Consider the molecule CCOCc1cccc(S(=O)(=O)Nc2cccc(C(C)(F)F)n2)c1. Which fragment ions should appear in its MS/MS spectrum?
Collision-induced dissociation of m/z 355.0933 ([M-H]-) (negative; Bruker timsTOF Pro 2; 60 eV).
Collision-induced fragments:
(117.046 100.0) [C7H5N2-]
(205.078 71.6)
(91.030 31.3) [C5H3N2-]
(315.082 16.4) [C16H15N2O3S-]
(269.039 11.7) [C14H9N2O2S-]
(270.047 11.5) [C14H10N2O2S-]
(137.052 11.3) [C7H6FN2-]
(204.069 10.5)
(251.119 7.2)
(225.103 6.9)
(116.038 6.8) [C7H4N2-]
(105.034 6.8) [C7H5O-]
